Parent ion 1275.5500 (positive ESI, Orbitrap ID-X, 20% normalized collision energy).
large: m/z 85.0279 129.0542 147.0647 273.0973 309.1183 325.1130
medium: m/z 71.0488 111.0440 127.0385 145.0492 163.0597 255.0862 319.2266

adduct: [M+H]+
formula: C56H90O32
name: Rebaudioside n
smiles: C=C1CC23CCC4C(C)(C(=O)OC5OC(CO)C(O)C(OC6OC(CO)C(O)C(O)C6O)C5OC5OC(C)C(O)C(O)C5O)CCCC4(C)C2CCC1(OC1OC(CO)C(O)C(OC2OC(CO)C(O)C(O)C2O)C1OC1OC(CO)C(O)C(O)C1O)C3
